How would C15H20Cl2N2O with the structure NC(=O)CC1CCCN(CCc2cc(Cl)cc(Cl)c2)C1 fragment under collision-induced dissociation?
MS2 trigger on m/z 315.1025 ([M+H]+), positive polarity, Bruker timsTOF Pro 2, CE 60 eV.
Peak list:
172.993:290[C8H7Cl2+] 138.023:247[C8H7Cl+] 137.016:714[C8H6Cl+] 129.045:45 126.093:71[C7H12NO+] 102.047:999[C8H6+] 101.039:691[C8H5+] 96.082:323[C6H10N+] 82.066:46[C5H8N+] 81.070:89[C6H9+] 80.050:63[C5H6N+] 79.054:84[C6H7+] 75.024:133[C6H3+]
Ion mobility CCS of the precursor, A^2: 169.8
